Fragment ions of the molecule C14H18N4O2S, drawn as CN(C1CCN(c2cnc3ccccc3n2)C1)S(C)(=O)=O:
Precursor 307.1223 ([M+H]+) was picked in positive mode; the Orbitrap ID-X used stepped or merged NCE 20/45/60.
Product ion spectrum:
strong (>30%): 307.1224 [C14H19N4O2S+] 198.1025 [C12H12N3+]
medium (5-30%): 70.0650 [C4H8N+] 159.0790 [C9H9N3+] 131.0603 [C8H7N2+] 158.0712 [C9H8N3+] 147.0552 170.0713 [C10H8N3+] 130.0525 [C8H6N2+]
weak (<5%): 129.0447 [C8H5N2+] 181.0761 [C12H9N2+] 183.0792 [C11H9N3+]
